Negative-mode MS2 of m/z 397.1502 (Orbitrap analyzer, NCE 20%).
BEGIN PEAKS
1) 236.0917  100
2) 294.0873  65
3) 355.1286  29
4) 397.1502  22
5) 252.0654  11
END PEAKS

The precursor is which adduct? [M-H]-. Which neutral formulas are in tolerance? C20H22N4O5 (-3.9 ppm), C19H30Cl2F2O2 (-4.1 ppm), C12H22F3N8O2P (+4.9 ppm); 65 CHNOPSFCl formulas within 5 ppm. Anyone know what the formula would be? C20H22N4O5. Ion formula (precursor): C20H21N4O5-. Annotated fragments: 294.0873 C16H12N3O3-, 236.0917 C12H14NO4-. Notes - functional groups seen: ester; amide; guanidine; benzene ring. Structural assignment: CN(C)C(=O)COC(=O)Cc1ccc(OC(=O)c2ccc(N=C(N)N)cc2)cc1. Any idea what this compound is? Camostat Mesilate.
